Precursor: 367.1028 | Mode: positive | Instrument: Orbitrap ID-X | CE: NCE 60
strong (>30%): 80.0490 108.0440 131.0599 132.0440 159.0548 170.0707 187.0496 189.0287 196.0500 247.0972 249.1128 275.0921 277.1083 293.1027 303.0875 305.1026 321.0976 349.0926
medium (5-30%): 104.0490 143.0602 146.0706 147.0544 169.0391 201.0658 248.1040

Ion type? [M+H]+. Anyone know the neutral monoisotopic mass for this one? 366.0964. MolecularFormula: C18H14N4O5. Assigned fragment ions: 349.0926 C18H13N4O4+, 321.0976 C17H13N4O3+, 293.1027 C16H13N4O2+, 275.0921 C16H11N4O+, 249.1128 C15H13N4+, 247.0972 C15H11N4+, 196.0500 C11H6N3O+, 108.0440 C6H6NO+. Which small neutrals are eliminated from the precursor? H2O (water) to 349.0926; CH2O2 (formic acid (or H2O + CO)) to 321.0976. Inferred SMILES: O=C(O)c1ccc(Nc2nccc(Nc3ccc(O)c(C(=O)O)c3)n2)cc1. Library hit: 5-))2-(4-Carboxyanilino)pyrimidin-4-yl(amino(-2-hydroxybenzoic acid.
